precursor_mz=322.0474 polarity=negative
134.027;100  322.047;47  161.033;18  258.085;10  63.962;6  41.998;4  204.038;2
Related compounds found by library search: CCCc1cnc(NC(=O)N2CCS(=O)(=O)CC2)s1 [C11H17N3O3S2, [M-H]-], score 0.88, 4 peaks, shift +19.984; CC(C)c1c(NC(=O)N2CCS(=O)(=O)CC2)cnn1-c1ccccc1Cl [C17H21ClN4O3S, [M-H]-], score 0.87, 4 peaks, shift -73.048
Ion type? [M-H]-
Which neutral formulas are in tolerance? C16H15ClFNOS (0.0 ppm), C11H12F3N3O3S (-1.5 ppm), C14H14NO6P (-3.7 ppm), C15H14ClNO5 (-4.3 ppm), C8H13F4N3O4S (-5.0 ppm); 38 CHNOPSFCl formulas within 5 ppm
Which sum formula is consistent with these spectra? C11H12F3N3O3S
Precursor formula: C11H11F3N3O3S-
MS2 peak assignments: 258.085 C11H11F3N3O-; 161.033 C6H4F3N2-; 63.962 O2S-
Characteristic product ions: 41.998 = cyanate
Rings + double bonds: 6
Q: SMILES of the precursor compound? O=C(Nc1ccc(C(F)(F)F)nc1)N1CCS(=O)(=O)CC1
MS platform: Orbitrap ID-X
Energy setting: NCE 20%
